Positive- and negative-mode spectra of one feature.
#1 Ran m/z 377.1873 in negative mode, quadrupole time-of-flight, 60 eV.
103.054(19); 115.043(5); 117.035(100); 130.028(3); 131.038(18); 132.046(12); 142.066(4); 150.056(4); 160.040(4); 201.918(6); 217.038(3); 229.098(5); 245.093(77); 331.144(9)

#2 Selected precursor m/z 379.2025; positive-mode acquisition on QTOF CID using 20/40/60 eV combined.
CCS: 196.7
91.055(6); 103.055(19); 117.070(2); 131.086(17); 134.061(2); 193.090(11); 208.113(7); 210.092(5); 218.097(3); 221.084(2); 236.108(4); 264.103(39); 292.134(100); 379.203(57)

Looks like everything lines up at 378.1946 from 377.1873 as [M-H]-; 378.1952 from 379.2025 as [M+H]+ neutral.
Give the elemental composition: C23H26N2O3. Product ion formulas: from the [M+H]+ precursor, 292.134 C19H18NO2+; 264.103 C17H14NO2+; 193.090 C14H11N+; 131.086 C10H11+; 103.055 C8H7+. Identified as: N-[2-methyl-5-(morpholine-4-carbonyl)phenyl]-1-phenylcyclobutane-1-carboxamide. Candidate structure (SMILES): Cc1ccc(C(=O)N2CCOCC2)cc1NC(=O)C1(c2ccccc2)CCC1.
